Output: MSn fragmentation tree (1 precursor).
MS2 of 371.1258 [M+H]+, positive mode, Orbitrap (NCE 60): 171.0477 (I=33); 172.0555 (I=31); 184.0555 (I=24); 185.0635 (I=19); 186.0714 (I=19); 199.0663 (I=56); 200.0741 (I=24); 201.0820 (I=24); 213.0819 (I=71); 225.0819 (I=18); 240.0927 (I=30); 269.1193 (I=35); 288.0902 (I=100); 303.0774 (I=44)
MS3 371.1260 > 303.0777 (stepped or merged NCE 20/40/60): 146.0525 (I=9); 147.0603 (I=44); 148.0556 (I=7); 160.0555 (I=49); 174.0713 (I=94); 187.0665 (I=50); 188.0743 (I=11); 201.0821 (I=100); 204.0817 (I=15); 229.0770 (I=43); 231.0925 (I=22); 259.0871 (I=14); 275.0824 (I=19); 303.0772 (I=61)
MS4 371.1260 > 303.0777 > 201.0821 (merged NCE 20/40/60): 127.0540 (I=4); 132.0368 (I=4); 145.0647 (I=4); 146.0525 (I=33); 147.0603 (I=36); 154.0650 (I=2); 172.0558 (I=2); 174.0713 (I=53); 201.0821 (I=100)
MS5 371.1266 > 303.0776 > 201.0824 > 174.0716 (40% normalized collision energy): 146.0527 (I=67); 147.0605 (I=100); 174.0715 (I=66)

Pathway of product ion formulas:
C17H16FN6O3+ -(CH8O3)-> C16H8FN6+
Formula: C17H15FN6O3
Class: Organoheterocyclic compounds > Pyridines and derivatives > Phenylpyridines
Smiles: Cn1nnc(-c2ccc(-c3ccc(N4CC(CO)OC4=O)cc3F)cn2)n1
Name: Tedizolid
